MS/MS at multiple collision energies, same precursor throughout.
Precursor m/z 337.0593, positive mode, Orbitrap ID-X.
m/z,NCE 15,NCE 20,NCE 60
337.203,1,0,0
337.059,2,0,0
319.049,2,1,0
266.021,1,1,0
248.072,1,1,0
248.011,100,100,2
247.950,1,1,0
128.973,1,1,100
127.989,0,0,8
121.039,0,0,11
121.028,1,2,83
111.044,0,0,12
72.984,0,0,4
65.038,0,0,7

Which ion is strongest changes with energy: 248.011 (C12H7ClNO3+) at the low end, 128.973 (C5H2ClO2+) at the high end.
Question: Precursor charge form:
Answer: [M+H]+
Question: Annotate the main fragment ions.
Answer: 248.011 C12H7ClNO3+; 128.973 C5H2ClO2+
Question: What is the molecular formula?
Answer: C15H13ClN2O5
Question: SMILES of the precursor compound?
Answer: O=C(O)CCNC(=O)c1ccc(NC(=O)c2ccc(Cl)o2)cc1
